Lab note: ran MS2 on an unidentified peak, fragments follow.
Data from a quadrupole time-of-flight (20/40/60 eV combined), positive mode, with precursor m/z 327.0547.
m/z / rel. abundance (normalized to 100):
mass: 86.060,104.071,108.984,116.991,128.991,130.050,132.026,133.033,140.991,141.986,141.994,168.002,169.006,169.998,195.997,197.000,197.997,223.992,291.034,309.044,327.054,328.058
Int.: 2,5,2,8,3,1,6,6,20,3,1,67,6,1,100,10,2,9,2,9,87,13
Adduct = [M+H]+
Neutral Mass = 326.0470
Precursor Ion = C14H13ClFN2O4+
Fragments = 309.044 C14H11ClFN2O3+; 223.992 C10H4ClFNO2+; 195.997 C9H4ClFNO+; 168.002 C8H4ClFN+; 132.026 C8H3FN+
Neutral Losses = H2O (water) to 309.044
Formula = C14H12ClFN2O4
Rdbe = 9
Groups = amide, alcohol, benzene ring, pyrrolidine, aryl fluoride, aryl chloride
Smiles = O=C(c1cc(-c2cccc(Cl)c2F)no1)N1CC(O)C(O)C1
